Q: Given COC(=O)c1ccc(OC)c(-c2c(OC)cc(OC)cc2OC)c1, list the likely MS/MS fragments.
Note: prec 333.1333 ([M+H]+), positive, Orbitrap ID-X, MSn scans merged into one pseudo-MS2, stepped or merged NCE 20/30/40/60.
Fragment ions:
# less abundant [5-30%]
200.0467; 215.0703; 227.0703 [C14H11O3+]; 243.0651; 255.0650 [C15H11O4+]; 257.0807 [C15H13O4+]; 258.0885 [C15H14O4+]; 270.0887 [C16H14O4+]; 285.0758 [C16H13O5+]
# abundant [>30%]
286.0836 [C16H14O5+]; 301.1071 [C17H17O5+]; 333.1334 [C18H21O6+]
